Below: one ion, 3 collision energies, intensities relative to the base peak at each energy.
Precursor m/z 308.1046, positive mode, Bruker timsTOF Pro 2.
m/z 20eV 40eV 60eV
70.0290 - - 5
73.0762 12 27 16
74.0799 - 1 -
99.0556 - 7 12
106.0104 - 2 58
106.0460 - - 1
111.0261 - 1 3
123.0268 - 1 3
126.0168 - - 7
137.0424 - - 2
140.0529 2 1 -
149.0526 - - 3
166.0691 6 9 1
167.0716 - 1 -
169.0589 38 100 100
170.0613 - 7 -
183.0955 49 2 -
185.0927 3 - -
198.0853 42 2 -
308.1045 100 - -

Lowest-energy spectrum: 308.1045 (C12H17F3N3OS+) on top. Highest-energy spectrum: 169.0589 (C5H8F3N2O+) on top.
Which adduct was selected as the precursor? [M+H]+
Molecular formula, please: C12H16F3N3OS
Molecular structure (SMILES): O=C(NCCN1CCc2sccc2C1)NCC(F)(F)F
